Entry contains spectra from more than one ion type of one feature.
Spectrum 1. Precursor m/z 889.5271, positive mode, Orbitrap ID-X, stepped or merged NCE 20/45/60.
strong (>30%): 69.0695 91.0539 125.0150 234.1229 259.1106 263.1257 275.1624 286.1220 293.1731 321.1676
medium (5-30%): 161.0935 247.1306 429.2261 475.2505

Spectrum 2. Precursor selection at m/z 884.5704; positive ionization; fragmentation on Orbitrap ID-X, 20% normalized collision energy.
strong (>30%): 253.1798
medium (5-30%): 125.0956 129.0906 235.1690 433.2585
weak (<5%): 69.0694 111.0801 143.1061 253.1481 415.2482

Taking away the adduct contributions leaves 866.5379 from 889.5271 as [M+Na]+; 866.5366 from 884.5704 as [M+NH4]+.
1. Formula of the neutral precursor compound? C47H78O14
2. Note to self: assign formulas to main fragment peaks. from the [M+NH4]+ precursor, 433.2585 C25H37O6+; 253.1798 C15H25O3+; 235.1690 C15H23O2+; 129.0906 C7H13O2+; 125.0956 C8H13O+
3. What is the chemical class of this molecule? Lipids and lipid-like molecules > Fatty Acyls > Fatty acids and conjugates
4. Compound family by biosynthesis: Polyketides > Polyethers > Polyether ionophores
5. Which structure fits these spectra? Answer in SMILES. C1C(C)C(C2CC(C)C3(O2)OC(C2(C)CCC4(CC(O)C(C)C(C(C)C=C(C)C(=O)C(C)CC(C)C(=O)O)O4)O2)CC(OC2CCC(OC)C(C)O2)C3C)OC(O)(CO)C1C
